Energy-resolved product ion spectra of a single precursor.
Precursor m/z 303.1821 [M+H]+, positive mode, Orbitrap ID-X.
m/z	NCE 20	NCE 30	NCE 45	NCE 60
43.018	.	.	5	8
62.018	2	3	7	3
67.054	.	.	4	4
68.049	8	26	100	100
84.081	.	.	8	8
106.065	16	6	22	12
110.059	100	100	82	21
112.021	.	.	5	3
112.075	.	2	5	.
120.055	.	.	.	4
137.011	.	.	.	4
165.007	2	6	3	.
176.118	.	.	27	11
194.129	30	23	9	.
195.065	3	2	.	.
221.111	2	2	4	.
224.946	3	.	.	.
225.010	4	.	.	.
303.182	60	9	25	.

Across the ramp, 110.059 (C6H8NO+) is the base peak at the low end and 68.049 (C4H6N+) at the high end.
Label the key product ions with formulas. 194.129 C10H16N3O+, 176.118 C10H14N3+, 110.059 C6H8NO+, 68.049 C4H6N+
Q: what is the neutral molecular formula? C16H22N4O2
Best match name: 3-(3-cyclopropyl-1,2,4-oxadiazol-5-yl)-1-[(3,5-dimethyl-1,2-oxazol-4-yl)methyl]piperidine
What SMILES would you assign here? Cc1noc(C)c1CN1CCCC(c2nc(C3CC3)no2)C1
